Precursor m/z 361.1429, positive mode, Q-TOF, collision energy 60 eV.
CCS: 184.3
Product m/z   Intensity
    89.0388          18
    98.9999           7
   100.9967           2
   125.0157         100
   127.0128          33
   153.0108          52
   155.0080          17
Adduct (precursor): [M+H]+
Neutral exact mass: 360.1353
Candidate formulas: C18H21ClN4O2 (+0.9 ppm), C16H17FN6O3 (+2.8 ppm), C17H22F2O6 (-7.8 ppm), C15H25ClN4O2S (-8.5 ppm); 91 CHNOPSFCl formulas within 10 ppm
Which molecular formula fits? C18H21ClN4O2
Signature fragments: 125.0157 = chlorobenzyl
Determine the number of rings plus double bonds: 10
Which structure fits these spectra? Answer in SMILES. CC(=O)Nc1c[nH]nc1C1CCCN(C(=O)c2ccc(C)c(Cl)c2)C1
